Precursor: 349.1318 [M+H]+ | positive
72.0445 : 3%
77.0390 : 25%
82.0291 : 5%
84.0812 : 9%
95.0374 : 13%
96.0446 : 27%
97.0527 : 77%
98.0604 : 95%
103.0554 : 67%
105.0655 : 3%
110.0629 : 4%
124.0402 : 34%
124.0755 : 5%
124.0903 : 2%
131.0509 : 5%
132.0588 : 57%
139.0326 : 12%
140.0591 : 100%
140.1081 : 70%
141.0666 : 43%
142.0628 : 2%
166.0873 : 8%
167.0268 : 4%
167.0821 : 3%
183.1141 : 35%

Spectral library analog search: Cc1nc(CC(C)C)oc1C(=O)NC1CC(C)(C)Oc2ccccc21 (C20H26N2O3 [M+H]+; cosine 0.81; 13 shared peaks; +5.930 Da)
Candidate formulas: C12H24F3N2O2PS (-0.9 ppm), C18H21ClN2O3 (+1.3 ppm), C17H21N2O4P (+1.8 ppm), C13H27ClF2N2S2 (-7.8 ppm); 87 CHNOPSFCl formulas within 10 ppm
Formula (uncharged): C18H21ClN2O3
Loss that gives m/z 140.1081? C10H8ClNO2
Can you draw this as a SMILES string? Cc1nc(CC(C)C)oc1C(=O)NC1CCOc2c(Cl)cccc21
Instrument: Bruker timsTOF Pro 2
CE: 60 eV
Collision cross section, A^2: 191.5
